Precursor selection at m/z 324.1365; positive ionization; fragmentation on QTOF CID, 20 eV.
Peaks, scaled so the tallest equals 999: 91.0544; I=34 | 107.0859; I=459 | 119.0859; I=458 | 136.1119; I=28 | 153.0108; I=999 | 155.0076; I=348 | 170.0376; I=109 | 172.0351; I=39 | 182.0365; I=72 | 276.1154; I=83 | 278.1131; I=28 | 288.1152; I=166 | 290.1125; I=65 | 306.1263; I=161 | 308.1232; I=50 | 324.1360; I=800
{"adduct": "[M+H]+", "formula": "C17H22ClNO3", "groups": "amide, alcohol, benzene ring, aryl chloride", "name": "4-chloro-N-{[1-(hydroxymethyl)-2-oxabicyclo[2.2.2]octan-4-yl]methyl}-2-methylbenzamide", "smiles": "Cc1cc(Cl)ccc1C(=O)NCC12CCC(CO)(CC1)OC2"}
